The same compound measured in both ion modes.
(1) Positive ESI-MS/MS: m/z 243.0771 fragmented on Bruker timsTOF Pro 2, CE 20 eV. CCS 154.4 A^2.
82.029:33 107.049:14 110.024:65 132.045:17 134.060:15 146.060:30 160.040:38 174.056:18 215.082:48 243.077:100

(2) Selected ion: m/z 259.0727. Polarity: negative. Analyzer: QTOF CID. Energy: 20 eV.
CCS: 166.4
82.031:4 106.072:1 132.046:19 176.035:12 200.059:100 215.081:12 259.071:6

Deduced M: 260.0804 from 243.0771 as [M+H-H2O]+; 260.0800 from 259.0727 as [M-H]-.
FORMULA	C13H12N2O4
FRAGMENTS	from the [M+H-H2O]+ precursor, 215.082 C12H11N2O2+; 160.040 C9H6NO2+; 146.060 C9H8NO+; 110.024 C5H4NO2+; 82.029 C4H4NO+
SMILES	Cc1cc(C(=O)Nc2ccc(C)c(C(=O)O)c2)on1
